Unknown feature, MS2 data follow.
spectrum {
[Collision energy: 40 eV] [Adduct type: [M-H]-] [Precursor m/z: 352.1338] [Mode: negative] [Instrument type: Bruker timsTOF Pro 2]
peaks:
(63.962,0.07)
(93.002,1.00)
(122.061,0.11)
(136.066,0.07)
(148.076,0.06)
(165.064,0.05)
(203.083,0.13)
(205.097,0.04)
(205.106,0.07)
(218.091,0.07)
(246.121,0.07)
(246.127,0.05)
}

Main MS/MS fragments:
205.097 C11H13N2O2-, 203.083 C11H11N2O2-, 122.061 C7H8NO-, 93.002 C2H5O2S-, 63.962 O2S-
Deduce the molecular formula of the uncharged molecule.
C16H23N3O4S
RDB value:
7
2D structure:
CCc1cc(C(=O)NC2C3CC2N(CCS(C)(=O)=O)C3)cc(=O)[nH]1
